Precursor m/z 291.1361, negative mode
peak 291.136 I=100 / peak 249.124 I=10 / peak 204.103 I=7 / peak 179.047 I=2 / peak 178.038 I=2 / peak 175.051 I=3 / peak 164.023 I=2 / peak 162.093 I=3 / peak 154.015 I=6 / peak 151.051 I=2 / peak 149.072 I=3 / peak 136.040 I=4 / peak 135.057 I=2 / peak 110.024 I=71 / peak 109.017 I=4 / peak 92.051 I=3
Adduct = [M-H]-
Neutral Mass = 292.1423
Formula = C15H20N2O4
Smiles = O=C(c1cc(O)cc(O)n1)N1CCOC2(CCCCC2)C1
Name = 6-{1-oxa-4-azaspiro[5.5]undecane-4-carbonyl}pyridine-2,4-diol
Instrument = Bruker timsTOF Pro 2
Collision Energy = 40 eV
